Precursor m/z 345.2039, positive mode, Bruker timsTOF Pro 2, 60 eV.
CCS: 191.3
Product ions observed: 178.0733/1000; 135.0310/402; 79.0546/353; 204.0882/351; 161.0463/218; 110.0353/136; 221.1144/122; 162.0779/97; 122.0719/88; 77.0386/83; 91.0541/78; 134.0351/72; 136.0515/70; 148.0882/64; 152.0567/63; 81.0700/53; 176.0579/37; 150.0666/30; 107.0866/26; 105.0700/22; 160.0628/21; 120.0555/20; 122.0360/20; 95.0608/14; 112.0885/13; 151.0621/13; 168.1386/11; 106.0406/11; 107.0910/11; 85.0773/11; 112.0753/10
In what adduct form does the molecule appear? [M+H]+. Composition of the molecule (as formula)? C17H24N6O2. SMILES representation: c1(=O)nc(N2CCN(C(=O)CCC3CCCC3)CC2)[nH]c2[nH]ncc12.
